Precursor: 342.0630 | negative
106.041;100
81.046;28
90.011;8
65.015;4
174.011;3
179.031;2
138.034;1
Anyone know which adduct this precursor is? [M-H]-
Formula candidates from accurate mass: C15H13ClF3N3O (+1.0 ppm), C12H20Cl2FN3OS (+4.3 ppm), C10H16ClF2N5O2S (+6.3 ppm); 91 CHNOPSFCl formulas within 10 ppm
What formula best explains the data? C15H13ClF3N3O
Annotated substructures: amide, benzene ring, pyrazole, trifluoromethyl, aryl chloride
Output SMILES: Cc1[nH]ncc1C(=O)NC1(c2cc(C(F)(F)F)ccc2Cl)CC1
MS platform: Bruker timsTOF Pro 2
Which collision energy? 60 eV
Collision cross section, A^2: 180.0
